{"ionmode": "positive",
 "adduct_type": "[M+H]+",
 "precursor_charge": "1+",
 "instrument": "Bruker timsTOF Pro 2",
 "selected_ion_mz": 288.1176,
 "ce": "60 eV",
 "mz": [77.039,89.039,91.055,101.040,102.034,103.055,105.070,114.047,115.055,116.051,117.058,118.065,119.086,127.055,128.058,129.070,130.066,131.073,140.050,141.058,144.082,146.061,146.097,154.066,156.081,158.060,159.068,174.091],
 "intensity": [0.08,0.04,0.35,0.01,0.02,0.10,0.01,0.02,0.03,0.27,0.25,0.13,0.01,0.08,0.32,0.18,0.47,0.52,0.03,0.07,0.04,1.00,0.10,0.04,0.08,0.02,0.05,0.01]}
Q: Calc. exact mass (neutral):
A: 287.1092
Q: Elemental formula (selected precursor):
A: C15H18N3OS+
Q: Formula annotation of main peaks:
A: 146.061 C9H8NO+, 131.073 C9H9N+, 130.066 C9H8N+, 116.051 C8H6N+, 91.055 C7H7+
Q: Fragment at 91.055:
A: C7H7+
Q: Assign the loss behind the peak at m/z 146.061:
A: C6H10N2S
Q: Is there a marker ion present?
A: 91.055 = benzyl/tropylium
Q: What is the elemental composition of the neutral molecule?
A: C15H17N3OS
Q: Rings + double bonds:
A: 9
Q: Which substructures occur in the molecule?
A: amide; benzene ring
Q: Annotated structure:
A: CCc1nnsc1C(=O)N1CCCc2cc(C)ccc21
